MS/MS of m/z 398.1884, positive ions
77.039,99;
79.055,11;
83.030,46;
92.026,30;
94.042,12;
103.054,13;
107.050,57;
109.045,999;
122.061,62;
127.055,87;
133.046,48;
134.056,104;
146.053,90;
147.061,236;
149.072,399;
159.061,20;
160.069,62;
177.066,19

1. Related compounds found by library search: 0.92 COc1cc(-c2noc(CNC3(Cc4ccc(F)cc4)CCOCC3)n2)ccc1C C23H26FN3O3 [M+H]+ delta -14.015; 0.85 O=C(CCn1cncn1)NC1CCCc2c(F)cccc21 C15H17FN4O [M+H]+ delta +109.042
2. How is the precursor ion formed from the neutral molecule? [M+H]+
3. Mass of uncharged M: 397.1802
4. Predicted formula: C22H24FN3O3
5. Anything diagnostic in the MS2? 109.045 = fluorobenzyl
6. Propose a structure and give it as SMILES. COc1ccc(-c2noc(CNC3(Cc4ccc(F)cc4)CCOCC3)n2)cc1
7. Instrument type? Bruker timsTOF Pro 2
8. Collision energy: 60 eV
9. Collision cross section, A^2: 197.7
